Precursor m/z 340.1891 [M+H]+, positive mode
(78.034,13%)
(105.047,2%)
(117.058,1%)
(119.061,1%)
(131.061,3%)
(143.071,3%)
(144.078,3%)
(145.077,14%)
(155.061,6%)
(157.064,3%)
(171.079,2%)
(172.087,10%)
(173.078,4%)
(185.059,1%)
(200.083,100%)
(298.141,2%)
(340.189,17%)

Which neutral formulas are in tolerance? C14H22FN7O2 (-0.2 ppm), C14H30FN3OS2 (+1.2 ppm), C17H21N7O (+3.1 ppm), C21H25NO3 (-4.8 ppm); 32 CHNOPSFCl formulas within 10 ppm
Molecular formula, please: C17H21N7O
SMILES: CCc1c(C(=O)NCc2nncn2C(C)C)cnn1-c1ccccn1
Instrument: Bruker timsTOF Pro 2
Which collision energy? stepped 20/40/60 eV
Collision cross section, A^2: 188.4
